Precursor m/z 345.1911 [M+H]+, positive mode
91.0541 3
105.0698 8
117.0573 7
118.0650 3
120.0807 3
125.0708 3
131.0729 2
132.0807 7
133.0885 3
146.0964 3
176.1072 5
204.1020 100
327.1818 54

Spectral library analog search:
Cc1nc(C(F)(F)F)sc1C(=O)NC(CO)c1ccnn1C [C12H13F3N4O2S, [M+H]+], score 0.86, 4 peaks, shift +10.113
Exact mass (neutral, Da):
344.1848
Molecular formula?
C18H24N4O3
Structure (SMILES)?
Cc1cc(C(=O)NCC(O)c2ccnn2C)ccc1N1CCOCC1
Instrument:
Orbitrap ID-X
Collision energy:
stepped or merged NCE 15/20/60
